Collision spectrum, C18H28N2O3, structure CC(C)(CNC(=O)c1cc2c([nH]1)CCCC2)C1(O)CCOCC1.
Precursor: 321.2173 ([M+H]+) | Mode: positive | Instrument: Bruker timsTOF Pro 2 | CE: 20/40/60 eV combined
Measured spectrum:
93.0707, 22;
120.0812, 39;
148.0763, 1000;
177.1031, 121;
303.2074, 109
CCS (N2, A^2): 181.7
